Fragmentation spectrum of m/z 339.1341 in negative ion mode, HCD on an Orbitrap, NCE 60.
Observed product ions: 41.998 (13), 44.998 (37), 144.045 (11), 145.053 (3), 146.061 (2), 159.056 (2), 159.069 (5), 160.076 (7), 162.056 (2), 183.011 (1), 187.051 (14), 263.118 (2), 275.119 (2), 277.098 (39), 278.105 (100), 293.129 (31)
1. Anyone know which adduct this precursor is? [M+HCOO]-
2. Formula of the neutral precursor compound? C18H18N2O2
3. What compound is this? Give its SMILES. O=C1Nc2cc(C(=O)NCc3ccccc3)ccc2C1(C)C
